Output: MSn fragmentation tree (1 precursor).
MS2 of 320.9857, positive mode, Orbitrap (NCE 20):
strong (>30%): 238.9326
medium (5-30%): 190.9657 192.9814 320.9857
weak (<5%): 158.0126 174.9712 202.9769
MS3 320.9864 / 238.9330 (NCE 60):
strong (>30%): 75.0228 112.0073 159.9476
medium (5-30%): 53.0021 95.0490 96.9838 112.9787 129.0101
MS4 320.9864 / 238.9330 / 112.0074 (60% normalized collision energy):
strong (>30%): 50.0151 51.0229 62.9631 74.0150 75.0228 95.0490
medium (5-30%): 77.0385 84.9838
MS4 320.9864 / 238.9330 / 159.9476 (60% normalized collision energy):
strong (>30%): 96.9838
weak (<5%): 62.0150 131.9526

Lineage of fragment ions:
C11H11Cl2N2O3S+, minus C4H6N2 gives C7H5Cl2O3S+, minus CClO3S gives C6H5Cl+
C11H11Cl2N2O3S+, minus C4H6N2 gives C7H5Cl2O3S+, minus CH3O2S gives C6H2Cl2O+
Question: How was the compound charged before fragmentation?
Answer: [M+H]+
Question: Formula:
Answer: C11H10Cl2N2O3S
Question: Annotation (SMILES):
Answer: COc1cc(Cl)c(S(=O)(=O)n2ccc(C)n2)cc1Cl
